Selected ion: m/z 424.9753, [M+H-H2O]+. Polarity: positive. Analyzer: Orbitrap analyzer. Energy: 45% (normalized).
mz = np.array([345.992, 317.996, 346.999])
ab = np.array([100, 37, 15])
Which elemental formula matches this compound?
C17H12Cl2N2O6S
Lost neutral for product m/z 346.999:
CH2O2S
Double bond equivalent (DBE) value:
12
Proposed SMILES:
NC(=O)Nc1c(C(=O)c2ccc(Cl)cc2Cl)oc2cc(OS(C)(=O)=O)ccc12
Known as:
Lirimilast
